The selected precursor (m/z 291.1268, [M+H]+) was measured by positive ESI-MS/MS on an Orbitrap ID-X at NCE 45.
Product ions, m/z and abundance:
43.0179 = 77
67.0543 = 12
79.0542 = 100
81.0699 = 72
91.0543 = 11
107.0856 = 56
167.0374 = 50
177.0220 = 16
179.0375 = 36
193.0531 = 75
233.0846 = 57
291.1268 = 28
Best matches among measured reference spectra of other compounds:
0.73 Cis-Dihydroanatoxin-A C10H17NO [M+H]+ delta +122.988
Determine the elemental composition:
C16H19ClN2O
Which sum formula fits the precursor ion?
C16H20ClN2O+
Determine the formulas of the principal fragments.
233.0846 C13H14ClN2+; 193.0531 C10H10ClN2+; 81.0699 C6H9+; 79.0542 C6H7+; 43.0179 C2H3O+
In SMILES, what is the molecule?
Cc1c(N2C3CCC2CC(C)(O)C3)ccc(C#N)c1Cl
